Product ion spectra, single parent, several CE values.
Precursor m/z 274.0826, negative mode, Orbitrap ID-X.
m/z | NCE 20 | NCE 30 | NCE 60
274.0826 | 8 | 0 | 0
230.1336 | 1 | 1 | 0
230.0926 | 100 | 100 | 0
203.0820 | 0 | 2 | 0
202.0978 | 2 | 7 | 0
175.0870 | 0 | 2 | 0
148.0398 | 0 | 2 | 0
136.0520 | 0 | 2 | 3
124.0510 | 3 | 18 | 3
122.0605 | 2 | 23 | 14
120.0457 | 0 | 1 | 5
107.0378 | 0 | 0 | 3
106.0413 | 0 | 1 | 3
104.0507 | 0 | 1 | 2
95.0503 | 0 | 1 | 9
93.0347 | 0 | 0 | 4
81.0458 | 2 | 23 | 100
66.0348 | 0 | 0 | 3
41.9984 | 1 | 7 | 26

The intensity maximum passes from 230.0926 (C12H12N3O2-) at low energy to 81.0458 (C4H5N2-) at high energy.
adduct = [M-H]-
formula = C13H13N3O4
smiles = Cc1ncc(C(=O)N2CCc3occc3C2C(=O)O)[nH]1
name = 5-(2-methyl-1H-imidazole-4-carbonyl)-4H,5H,6H,7H-furo[3,2-c]pyridine-4-carboxylic acid
